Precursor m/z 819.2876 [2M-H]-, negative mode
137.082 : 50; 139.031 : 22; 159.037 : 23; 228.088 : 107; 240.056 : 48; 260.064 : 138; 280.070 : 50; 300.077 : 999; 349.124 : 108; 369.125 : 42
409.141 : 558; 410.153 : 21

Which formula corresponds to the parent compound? C18H18F4N6O
Anyone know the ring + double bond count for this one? 11
Predicted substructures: tertiary amine, benzene ring, pyrrolidine, trifluoromethyl, aryl fluoride
Annotated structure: CCc1nc(CN2CCC(c3nc(-c4ccc(F)cc4)no3)(C(F)(F)F)C2)n[nH]1
MS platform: Bruker timsTOF Pro 2
Energy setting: 60 eV
CCS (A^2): 262.4
